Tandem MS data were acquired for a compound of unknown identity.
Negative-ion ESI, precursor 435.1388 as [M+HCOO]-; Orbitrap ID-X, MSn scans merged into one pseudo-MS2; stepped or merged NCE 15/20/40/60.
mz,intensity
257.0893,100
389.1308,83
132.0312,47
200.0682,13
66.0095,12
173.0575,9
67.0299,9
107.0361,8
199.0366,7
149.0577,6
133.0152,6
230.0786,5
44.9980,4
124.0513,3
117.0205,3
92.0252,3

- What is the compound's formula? C15H18N8O5
- Compound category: Purine nucleosides
- Assigned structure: CNC(=O)c1cnn(-c2nc(N)c3ncn(C4OC(CO)C(O)C4O)c3n2)c1
- Identify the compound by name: Regadenoson
